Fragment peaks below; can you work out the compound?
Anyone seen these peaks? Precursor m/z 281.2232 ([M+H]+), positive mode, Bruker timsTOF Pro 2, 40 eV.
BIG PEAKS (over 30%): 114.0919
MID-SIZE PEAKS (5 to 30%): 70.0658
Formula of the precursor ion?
C16H29N2O2+
Which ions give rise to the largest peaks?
114.0919 C6H12NO+, 70.0658 C4H8N+
What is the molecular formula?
C16H28N2O2
Functional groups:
amide, alcohol, tertiary amine, pyrrolidine
SMILES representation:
O=C(C1CCCN1CCO)N1CCCC1C1CCCC1
